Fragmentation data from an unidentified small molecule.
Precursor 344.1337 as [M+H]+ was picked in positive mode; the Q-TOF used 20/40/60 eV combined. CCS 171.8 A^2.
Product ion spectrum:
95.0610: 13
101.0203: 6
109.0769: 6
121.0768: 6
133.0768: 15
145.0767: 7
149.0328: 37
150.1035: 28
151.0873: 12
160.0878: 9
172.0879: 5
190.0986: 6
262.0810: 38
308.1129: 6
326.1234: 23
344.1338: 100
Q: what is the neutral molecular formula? C14H16F3N5O2
Output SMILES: Cn1nccc1C1OCCC1NC(=O)Cn1ccc(C(F)(F)F)n1
Proposed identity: N-[(2S,3S)-2-(1-methyl-1H-pyrazol-5-yl)oxolan-3-yl]-2-[3-(trifluoromethyl)-1H-pyrazol-1-yl]acetamide
